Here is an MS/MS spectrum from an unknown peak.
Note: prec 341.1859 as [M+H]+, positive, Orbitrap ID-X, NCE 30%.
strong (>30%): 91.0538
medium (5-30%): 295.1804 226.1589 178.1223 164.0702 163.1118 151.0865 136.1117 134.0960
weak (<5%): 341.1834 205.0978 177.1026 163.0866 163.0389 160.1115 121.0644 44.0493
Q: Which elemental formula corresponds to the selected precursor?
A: C20H25N2O3+
Q: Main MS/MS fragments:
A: 295.1804 C19H23N2O+, 178.1223 C11H16NO+, 164.0702 C9H10NO2+, 136.1117 C9H14N+, 91.0538 C7H7+
Q: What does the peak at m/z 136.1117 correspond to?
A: C9H14N+
Q: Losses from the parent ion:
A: CH2O2 (formic acid (or H2O + CO)) to 295.1804
Q: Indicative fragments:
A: 91.0538 = benzyl/tropylium
Q: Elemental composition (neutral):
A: C20H24N2O3
Q: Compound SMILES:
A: CCc1cccc(C)c1NC(=O)CC(NCc1ccccc1)C(=O)O
